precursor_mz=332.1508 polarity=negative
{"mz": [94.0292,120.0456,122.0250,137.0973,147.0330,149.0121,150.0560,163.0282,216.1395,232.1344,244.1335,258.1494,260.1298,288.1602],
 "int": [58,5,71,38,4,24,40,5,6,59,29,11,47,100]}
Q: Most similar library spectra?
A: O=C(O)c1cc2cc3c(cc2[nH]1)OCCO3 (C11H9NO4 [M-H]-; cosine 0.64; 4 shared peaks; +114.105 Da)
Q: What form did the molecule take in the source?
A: [M-H]-
Q: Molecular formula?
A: C18H23NO5
Q: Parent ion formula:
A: C18H22NO5-
Q: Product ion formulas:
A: 288.1602 C17H22NO3-; 260.1298 C15H18NO3-; 232.1344 C14H18NO2-; 122.0250 C6H4NO2-; 94.0292 C5H4NO-
Q: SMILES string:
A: c1cc(NC(=O)CC2(CC(=O)O)CCCCC2)c2c(c1)OCCO2
Q: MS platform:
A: Bruker timsTOF Pro 2
Q: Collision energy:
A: 40 eV
Q: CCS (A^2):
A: 190.8
